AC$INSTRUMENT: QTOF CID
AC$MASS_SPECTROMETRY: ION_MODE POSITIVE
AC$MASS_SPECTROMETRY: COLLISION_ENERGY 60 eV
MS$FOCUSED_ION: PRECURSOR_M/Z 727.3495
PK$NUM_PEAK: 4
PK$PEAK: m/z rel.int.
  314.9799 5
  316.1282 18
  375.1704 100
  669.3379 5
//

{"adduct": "[2M+Na]+", "formula": "C21H24N2O3", "precursor_ion": "C42H48N4NaO6+"}
